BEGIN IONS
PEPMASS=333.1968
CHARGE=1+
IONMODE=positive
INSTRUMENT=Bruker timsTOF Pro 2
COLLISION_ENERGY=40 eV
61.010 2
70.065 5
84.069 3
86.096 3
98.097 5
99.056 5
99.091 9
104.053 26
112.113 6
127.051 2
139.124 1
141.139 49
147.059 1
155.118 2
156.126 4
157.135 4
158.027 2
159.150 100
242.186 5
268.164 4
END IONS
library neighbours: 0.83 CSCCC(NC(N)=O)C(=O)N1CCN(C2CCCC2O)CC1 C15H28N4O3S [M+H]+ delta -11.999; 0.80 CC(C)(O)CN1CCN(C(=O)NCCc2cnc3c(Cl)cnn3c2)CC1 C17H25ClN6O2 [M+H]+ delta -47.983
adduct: [M+H]+
formula: C14H28N4O3S
smiles: CCC(O)CN1CCN(C(=O)C(CCSC)NC(N)=O)CC1
